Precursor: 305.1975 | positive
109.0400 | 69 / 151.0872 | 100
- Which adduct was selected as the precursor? [M+H]+
- exact_mass_neutral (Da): 304.1899
- State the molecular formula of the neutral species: C16H24N4O2
- Label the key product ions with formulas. 151.0872 C8H11N2O+, 109.0400 C5H5N2O+
- SMILES: c1c(C(=O)N2CC3CCCC3C2C(N)=O)nn(C(C)C)c1C
- Name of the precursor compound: 2-[5-methyl-1-(propan-2-yl)-1H-pyrazole-3-carbonyl]-octahydrocyclopenta[c]pyrrole-1-carboxamide
- Which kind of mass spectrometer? Bruker timsTOF Pro 2
- Which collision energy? 40 eV
- Collision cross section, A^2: 173.8
